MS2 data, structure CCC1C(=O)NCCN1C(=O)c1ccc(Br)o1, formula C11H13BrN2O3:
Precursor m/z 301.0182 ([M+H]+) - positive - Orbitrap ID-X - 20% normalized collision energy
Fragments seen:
111.0917 3 C6H11N2+
151.0391 2
152.0818 12
172.9237 4 C5H2BrO2+
215.9655 100 C7H7BrNO2+
273.0232 39 C10H14BrN2O2+
301.0184 8 C11H14BrN2O3+
